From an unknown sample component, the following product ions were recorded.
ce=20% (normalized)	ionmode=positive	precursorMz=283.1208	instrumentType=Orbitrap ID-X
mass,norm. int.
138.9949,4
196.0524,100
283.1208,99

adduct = [M+H]+
neutral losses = C4H9NO (morpholine) to 196.0524
formula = C14H19ClN2O2
class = Benzoic acids and derivatives
smiles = O=C(NCCCN1CCOCC1)c1ccc(Cl)cc1
name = Eprobemide
